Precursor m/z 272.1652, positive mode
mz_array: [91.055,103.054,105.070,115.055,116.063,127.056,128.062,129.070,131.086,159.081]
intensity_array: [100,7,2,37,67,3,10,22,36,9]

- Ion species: [M+H-NH3]+
- Top-ranked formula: C17H24N2O2
- Assign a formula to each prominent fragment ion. 159.081 C11H11O+; 131.086 C10H11+; 129.070 C10H9+; 128.062 C10H8+; 116.063 C9H8+; 115.055 C9H7+; 103.054 C8H7+; 91.055 C7H7+
- Structural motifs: amide; benzene ring
- Structure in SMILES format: Cc1ccc(C(=O)NC(C(N)=O)C(C)(C)C)c2c1CCC2
- Instrument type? Bruker timsTOF Pro 2
- Collision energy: 60 eV
- Collision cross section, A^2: 163.8
